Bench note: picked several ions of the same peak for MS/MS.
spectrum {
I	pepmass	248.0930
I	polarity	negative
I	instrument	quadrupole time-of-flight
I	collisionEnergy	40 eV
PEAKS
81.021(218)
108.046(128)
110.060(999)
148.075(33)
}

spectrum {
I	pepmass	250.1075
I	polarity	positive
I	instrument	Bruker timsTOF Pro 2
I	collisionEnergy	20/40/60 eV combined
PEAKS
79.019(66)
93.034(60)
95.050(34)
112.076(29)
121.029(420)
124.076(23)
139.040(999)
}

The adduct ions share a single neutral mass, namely 249.1003 from 248.0930 as [M-H]-, 249.1002 from 250.1075 as [M+H]+.
1. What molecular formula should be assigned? C13H15NO4
2. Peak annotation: from the [M+H]+ precursor, 139.040 C7H7O3+; 121.029 C7H5O2+; 95.050 C6H7O+; 93.034 C6H5O+; 79.019 C5H3O+
3. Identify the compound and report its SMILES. Cc1oc(CNC(=O)C2CC=CC2)cc1C(=O)O
4. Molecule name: 5-{[(cyclopent-3-en-1-yl)formamido]methyl}-2-methylfuran-3-carboxylic acid
